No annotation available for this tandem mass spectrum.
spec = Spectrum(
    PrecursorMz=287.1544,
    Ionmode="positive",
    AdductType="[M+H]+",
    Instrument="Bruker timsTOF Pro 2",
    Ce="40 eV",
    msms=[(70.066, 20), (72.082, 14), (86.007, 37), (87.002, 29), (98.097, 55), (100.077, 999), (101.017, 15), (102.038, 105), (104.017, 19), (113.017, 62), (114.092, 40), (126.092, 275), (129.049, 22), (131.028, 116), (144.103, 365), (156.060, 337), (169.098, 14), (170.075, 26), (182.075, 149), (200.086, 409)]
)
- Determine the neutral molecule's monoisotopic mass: 286.1463
- Assign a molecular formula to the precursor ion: C12H23N4O2S+
- Annotate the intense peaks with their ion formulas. 200.086 C8H14N3OS+; 144.103 C7H14NO2+; 100.077 C5H10NO+
- The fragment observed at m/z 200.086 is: C8H14N3OS+
- Identify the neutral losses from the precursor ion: C4H9NO (morpholine) to 200.086
- Based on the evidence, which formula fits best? C12H22N4O2S
- Best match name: 1-(morpholin-4-yl)-3-{[3-(propan-2-yl)-1,2,4-thiadiazol-5-yl]amino}propan-2-ol
- Proposed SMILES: CC(C)c1nsc(NCC(O)CN2CCOCC2)n1
